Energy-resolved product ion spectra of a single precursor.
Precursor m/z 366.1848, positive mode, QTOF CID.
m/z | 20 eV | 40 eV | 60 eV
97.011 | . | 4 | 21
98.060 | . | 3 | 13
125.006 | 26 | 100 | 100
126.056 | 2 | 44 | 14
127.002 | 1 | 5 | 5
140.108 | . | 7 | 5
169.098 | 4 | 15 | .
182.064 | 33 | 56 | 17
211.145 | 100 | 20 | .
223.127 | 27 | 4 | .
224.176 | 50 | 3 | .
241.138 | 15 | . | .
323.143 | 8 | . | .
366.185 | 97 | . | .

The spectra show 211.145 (C11H19N2O2+) as the strongest signal at low energy, with 125.006 (C6H5OS+) taking its place at high energy.
{"adduct": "[M+H]+", "formula": "C18H27N3O3S", "smiles": "Cc1cscc1C(=O)N(C)CCN(C(=O)C1CC(=O)N(C)C1)C(C)C"}
